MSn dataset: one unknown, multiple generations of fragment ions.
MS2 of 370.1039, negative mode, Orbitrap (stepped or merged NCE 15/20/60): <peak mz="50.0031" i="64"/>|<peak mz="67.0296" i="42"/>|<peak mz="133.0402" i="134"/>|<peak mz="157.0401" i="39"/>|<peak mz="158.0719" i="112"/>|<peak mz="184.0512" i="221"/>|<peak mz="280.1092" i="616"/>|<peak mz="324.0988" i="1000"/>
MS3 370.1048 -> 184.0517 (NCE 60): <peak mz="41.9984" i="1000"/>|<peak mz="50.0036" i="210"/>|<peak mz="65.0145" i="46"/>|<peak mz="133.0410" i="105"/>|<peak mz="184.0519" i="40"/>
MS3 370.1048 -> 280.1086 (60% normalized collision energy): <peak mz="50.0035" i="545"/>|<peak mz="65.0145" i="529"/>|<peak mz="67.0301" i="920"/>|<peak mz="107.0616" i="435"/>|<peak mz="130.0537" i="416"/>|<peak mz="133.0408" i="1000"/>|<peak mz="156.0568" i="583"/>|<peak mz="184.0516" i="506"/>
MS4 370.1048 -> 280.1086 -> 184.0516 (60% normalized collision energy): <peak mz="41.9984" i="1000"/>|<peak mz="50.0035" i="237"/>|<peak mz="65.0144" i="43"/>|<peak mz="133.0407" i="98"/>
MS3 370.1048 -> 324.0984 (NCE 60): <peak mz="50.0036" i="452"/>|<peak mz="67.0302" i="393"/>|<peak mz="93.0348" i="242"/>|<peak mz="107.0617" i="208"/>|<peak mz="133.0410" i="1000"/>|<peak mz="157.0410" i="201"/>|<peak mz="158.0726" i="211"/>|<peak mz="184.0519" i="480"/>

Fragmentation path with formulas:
C18H16N3O6- -(C8H10O5)-> C10H6N3O-
C18H16N3O6- -(C2H2O4)-> C16H14N3O2- -(C6H8O)-> C10H6N3O-
C18H16N3O6- -(CH2O2)-> C17H14N3O4-
Q: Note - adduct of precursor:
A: [M+HCOO]-
Q: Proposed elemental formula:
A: C17H15N3O4
Q: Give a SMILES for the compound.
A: Cc1ccc(CC(=O)Nc2cccc(-n3ccc(C(=O)O)n3)c2)o1
